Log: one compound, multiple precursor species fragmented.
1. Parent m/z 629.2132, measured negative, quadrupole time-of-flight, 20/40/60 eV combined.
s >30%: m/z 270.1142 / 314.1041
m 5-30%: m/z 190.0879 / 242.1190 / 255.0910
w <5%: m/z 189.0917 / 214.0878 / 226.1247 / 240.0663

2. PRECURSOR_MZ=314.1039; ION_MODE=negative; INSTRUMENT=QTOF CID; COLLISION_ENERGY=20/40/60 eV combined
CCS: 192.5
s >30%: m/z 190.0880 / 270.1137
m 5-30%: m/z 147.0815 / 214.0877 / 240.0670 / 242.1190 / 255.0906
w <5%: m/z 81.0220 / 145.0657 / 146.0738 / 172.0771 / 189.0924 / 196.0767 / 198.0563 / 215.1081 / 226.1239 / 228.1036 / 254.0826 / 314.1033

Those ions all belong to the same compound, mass 315.1102 from 629.2132 as [2M-H]-, 315.1112 from 314.1039 as [M-H]-.
Question: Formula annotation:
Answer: C17H17NO5
Question: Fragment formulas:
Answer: from the [2M-H]- precursor, 314.1041 C17H16NO5-; 270.1142 C16H16NO3-; 242.1190 C15H16NO2-; 214.0878 C13H12NO2-; 190.0879 C11H12NO2-
Question: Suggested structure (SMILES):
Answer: CC1(C)Cc2ccc(C(=O)NCc3ccc(C(=O)O)o3)cc2O1
